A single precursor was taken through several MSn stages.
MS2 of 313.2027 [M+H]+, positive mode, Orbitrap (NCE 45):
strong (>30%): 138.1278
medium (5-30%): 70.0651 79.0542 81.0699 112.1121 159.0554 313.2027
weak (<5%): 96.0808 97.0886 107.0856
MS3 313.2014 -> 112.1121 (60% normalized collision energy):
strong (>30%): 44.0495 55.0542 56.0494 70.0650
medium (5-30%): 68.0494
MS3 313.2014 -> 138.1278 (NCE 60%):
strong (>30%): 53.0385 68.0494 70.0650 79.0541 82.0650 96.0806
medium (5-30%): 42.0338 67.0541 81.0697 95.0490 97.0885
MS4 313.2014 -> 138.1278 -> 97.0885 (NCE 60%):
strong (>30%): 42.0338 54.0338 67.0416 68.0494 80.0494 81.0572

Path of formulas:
C18H25N4O+ -(C11H11N3O)-> C7H14N+
C18H25N4O+ -(C9H9N3O)-> C9H16N+ -(C3H5)-> C6H11N+
1. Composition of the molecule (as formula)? C18H24N4O
2. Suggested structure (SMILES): CN1C2CCCC1CC(NC(=O)c1nn(C)c3ccccc13)C2
3. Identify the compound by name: granisetron
